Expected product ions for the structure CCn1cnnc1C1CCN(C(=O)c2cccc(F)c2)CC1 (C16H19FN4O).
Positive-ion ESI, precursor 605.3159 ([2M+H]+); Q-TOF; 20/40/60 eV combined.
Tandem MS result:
strong (>30%): 303.162
weak (<5%): 98.072 179.130
Collision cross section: 237.9
